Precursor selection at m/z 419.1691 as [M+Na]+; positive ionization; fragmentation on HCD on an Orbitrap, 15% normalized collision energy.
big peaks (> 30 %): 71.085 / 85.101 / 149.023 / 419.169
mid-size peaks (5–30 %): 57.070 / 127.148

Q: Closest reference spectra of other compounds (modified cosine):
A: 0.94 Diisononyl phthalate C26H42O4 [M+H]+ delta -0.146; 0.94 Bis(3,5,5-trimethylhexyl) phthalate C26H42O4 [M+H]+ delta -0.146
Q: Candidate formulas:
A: C21H24N4O4 (+0.3 ppm), C14H24N10O2S (-1.4 ppm), C19H29N2O5P (-3.9 ppm), C20H29ClN2O4 (-4.3 ppm), C17H32O8S (-4.8 ppm); 52 CHNOPSFCl formulas within 5 ppm
Q: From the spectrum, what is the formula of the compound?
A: C21H24N4O4
Q: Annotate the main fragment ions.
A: 149.023 C8H5O3+, 85.101 C6H13+, 71.085 C5H11+, 57.070 C4H9+
